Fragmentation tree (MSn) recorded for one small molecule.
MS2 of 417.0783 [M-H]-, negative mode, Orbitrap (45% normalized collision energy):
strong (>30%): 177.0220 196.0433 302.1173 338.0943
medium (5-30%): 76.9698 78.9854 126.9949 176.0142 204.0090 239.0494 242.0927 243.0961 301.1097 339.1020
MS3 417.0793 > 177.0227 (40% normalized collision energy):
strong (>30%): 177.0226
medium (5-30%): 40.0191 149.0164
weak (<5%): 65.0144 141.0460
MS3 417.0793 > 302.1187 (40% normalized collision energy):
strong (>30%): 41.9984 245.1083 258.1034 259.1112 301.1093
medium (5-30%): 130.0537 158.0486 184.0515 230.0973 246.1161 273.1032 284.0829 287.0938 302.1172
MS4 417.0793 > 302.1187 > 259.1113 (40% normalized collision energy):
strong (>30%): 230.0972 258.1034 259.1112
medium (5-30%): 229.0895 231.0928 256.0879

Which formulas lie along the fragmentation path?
C19H18ClN4O3S- -(C10H12N2O3S)-> C9H6ClN2-
C19H18ClN4O3S- -(CH4ClO2S)-> C18H14N4O- -(CHNO)-> C17H13N3-
Question: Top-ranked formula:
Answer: C19H19ClN4O3S
Question: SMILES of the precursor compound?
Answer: CC(NC(=O)c1cn[nH]c1-c1ccc(Cl)cc1)c1cccc(NS(C)(=O)=O)c1
